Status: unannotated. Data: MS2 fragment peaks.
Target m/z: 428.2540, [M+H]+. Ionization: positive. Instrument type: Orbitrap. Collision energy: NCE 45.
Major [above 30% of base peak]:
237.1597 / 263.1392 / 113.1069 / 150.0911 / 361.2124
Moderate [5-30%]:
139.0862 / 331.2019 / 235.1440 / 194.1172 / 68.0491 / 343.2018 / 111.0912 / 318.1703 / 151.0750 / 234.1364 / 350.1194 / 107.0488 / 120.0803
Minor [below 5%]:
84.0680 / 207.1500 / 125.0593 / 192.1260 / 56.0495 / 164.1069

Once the [M+H]+ adduct is accounted for, M = 428.2540 - 1.0073 = 427.2467 Da.
Neutral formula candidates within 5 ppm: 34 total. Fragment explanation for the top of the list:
C24H33N3O4 -0.9 ppm, 98%
C19H34ClN7O2 +1.1 ppm, 96%
C18H34N7O3P +1.5 ppm, 98%
C17H33N9O2S -2.5 ppm, 98%
C17H30FN9O3 +2.7 ppm, 90%
Coverage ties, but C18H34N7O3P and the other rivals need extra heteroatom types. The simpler C24H33N3O4 is right (-0.9 ppm; RDBE 10).
Going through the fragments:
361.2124 C20H29N2O4+, loss of C4H5N
331.2019 C19H27N2O3+, loss of C5H7NO
263.1392 C14H19N2O3+, loss of C10H15NO
237.1597 C13H21N2O2+, loss of C11H13NO2
235.1440 C13H19N2O2+, loss of C11H15NO2
194.1172 C11H16NO2+, loss of C13H18N2O2
150.0911 C9H12NO+, loss of C15H22N2O3
139.0862 C7H11N2O+, loss of C17H23NO3
113.1069 C6H13N2+, loss of C18H21NO4
These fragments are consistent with EiM08-39186, C24H33N3O4 (COc1ccccc1OCCN1CCN(C(=O)CC2(n3cccc3)CCOCC2)CC1).
